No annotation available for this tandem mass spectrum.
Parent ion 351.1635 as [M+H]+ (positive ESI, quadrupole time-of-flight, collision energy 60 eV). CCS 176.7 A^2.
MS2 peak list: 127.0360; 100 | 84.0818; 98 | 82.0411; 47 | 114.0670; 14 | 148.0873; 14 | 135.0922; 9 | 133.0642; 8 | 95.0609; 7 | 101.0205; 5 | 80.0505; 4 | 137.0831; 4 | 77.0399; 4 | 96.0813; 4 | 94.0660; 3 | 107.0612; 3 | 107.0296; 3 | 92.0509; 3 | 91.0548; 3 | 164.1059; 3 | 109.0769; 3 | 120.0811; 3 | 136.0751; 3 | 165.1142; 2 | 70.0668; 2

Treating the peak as [M+H]+ leaves a neutral of 351.1635 - 1.0073 = 350.1562 Da.
Mass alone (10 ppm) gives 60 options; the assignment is C17H20F2N4O2, error +2.3 ppm, RDBE 9.
Identify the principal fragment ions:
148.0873 C8H10N3+, loss of C9H11F2NO2
135.0922 C8H11N2+, loss of C9H10F2N2O2
127.0360 C7H5F2+, loss of C10H16N4O2
114.0670 C4H8N3O+, loss of C13H13F2NO
107.0296 C7H4F+, loss of C10H17FN4O2
96.0813 C6H10N+, loss of C11H11F2N3O2
84.0818 C5H10N+, loss of C12H11F2N3O2; tetrahydropyridinium (piperidine type)
Substructures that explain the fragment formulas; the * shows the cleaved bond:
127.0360 *Cc1cccc(F)c1F
114.0670 *c1nc(COC)n[nH]1
84.0818 *C1CCCCN1*
Hence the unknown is C(=O)(Cc1cccc(F)c1F)N1CCCCC1c1nc(COC)n[nH]1, corresponding to C17H20F2N4O2.
